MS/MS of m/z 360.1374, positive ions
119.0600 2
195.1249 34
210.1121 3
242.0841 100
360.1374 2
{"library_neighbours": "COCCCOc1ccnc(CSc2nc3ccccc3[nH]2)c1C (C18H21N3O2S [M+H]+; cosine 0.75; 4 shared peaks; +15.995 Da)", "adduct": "[M+H]+", "candidate_formulas": "C18H21N3O3S (-0.7 ppm), C14H24ClF2NO5 (-2.7 ppm), C10H20ClF6N5 (-2.8 ppm); 38 CHNOPSFCl formulas within 5 ppm", "formula": "C18H21N3O3S", "fragments": "242.0841 C11H16NO3S+; 195.1249 C11H17NO2+", "rdbe": "10", "class": "Sulfinylbenzimidazoles", "name": "Rabeprazole", "smiles": "COCCCOc1ccnc(C[S+]([O-])c2nc3ccccc3[nH]2)c1C", "instrument": "Orbitrap ID-X", "collision_energy": "15% (normalized)"}
